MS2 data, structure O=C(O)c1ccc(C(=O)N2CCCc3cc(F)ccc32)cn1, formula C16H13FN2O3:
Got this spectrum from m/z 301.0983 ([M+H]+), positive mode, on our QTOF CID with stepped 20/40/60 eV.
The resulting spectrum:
135.050 5 C8H6FN+, 136.054 4, 150.035 23 C8H5FNO+, 150.072 14 C9H9FN+, 160.050 3, 160.056 8 C10H7FN+, 170.042 7, 172.056 14, 178.066 17, 197.050 13, 199.066 18 C12H8FN2+, 200.050 9, 209.060 4, 210.068 3, 227.062 40 C13H8FN2O+, 236.074 7, 237.084 4 C15H10FN2+, 255.094 100 C15H12FN2O+, 283.089 35 C16H12FN2O2+, 301.101 25 C16H14FN2O3+
Collision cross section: 168.7
